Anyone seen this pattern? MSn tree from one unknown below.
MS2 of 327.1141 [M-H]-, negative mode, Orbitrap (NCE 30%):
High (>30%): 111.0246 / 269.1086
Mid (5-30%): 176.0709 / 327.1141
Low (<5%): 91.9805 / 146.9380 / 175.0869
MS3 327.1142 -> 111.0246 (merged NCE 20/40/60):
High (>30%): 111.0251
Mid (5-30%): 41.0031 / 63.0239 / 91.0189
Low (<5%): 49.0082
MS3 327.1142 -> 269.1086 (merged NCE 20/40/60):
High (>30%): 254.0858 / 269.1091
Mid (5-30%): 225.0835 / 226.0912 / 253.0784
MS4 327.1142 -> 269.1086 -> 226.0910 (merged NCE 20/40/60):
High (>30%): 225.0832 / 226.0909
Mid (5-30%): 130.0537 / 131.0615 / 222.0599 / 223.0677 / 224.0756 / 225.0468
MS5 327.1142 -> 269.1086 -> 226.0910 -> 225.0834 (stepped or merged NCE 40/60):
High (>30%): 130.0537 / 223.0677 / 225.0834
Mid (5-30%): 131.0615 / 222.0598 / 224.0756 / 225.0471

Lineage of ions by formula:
C18H16FN2O3- -(C9H13FN2O3)-> C9H3-
C18H16FN2O3- -(C2H2O2)-> C16H14FN2O- -(C2H3O)-> C14H11FN2- -(H)-> C14H10FN2-
Question: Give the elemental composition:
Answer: C18H17FN2O3
Question: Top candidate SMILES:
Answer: CN1C(=O)CCc2cc(NC(=O)COc3ccc(F)cc3)ccc21
